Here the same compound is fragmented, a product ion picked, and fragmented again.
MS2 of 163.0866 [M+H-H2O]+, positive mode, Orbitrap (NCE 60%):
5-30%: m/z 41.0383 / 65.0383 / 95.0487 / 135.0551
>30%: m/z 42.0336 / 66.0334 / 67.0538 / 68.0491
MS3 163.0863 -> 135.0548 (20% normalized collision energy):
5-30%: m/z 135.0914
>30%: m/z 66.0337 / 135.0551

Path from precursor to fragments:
C9H11N2O+ -(C2H4)-> C7H7N2O+
{"formula": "C9H12N2O2", "name": "1-METHYL-4,5,6,7-TETRAHYDRO-1H-INDAZOLE-3-CARBOXYLIC ACID", "smiles": "Cn1nc(C(=O)O)c2c1CCCC2"}
